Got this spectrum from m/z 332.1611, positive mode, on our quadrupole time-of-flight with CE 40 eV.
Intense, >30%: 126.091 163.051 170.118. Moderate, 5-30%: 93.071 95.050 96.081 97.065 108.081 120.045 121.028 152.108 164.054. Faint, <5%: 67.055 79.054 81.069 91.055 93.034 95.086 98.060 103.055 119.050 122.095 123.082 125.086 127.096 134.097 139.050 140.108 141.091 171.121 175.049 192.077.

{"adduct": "[M+H]+", "candidate_formulas": "C17H21N3O4 (+1.9 ppm), C20H20F3N (-2.9 ppm), C10H18FN9O3 (+6.5 ppm), C14H25N3O4S (-8.3 ppm); 44 CHNOPSFCl formulas within 10 ppm", "formula": "C17H21N3O4", "smiles": "C1COCCC12OCCC2NCc1nnc(-c2cccc(O)c2)o1"}
